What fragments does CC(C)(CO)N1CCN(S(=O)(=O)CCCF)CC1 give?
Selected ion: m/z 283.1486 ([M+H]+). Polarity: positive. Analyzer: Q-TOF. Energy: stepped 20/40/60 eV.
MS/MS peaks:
211.092 (1000) [C7H16FN2O2S+]
283.149 (689) [C11H24FN2O3S+]
85.076 (511) [C4H9N2+]
86.084 (187) [C4H10N2+]
87.092 (156) [C4H11N2+]
213.089 (66)
73.065 (31) [C4H9O+]
147.130 (31)
104.087 (28)
